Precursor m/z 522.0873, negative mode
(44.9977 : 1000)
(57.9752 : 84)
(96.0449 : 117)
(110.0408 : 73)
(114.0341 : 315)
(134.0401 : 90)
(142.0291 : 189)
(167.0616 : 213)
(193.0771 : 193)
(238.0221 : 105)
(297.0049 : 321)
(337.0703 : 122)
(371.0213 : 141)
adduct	[M+HCOO]-
formula	C21H15F4N5O2S
smiles	CNC(=O)c1ccc(N2C(=S)N(c3cnc(C#N)c(C(F)(F)F)c3)C(=O)C23CCC3)cc1F
name	apalutamide
instrument	Orbitrap ID-X
collision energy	60% (normalized)
